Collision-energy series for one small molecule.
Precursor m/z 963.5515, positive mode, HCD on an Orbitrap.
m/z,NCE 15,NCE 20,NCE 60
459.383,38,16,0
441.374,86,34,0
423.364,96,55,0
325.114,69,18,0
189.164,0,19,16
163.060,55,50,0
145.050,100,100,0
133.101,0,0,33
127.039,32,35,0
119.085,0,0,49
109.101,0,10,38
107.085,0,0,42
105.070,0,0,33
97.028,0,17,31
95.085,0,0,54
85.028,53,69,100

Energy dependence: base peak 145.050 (C6H9O4+) at low CE -> 85.028 (C4H5O2+) at high CE.
Name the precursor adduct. [M+H]+
Fragmentation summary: 325.114 C12H21O10+; 163.060 C6H11O5+; 145.050 C6H9O4+; 127.039 C6H7O3+; 97.028 C5H5O2+; 85.028 C4H5O2+
What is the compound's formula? C48H82O19
Metabolite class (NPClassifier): Terpenoids; Triterpenoids
Name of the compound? Mogroside III
Structure, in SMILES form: CC(CCC(OC1OC(COC2OC(CO)C(O)C(O)C2O)C(O)C(O)C1O)C(C)(C)O)C1CCC2(C)C3CC=C4C(CCC(OC5OC(CO)C(O)C(O)C5O)C4(C)C)C3(C)C(O)CC12C
Occurs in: Siraitia grosvenorii
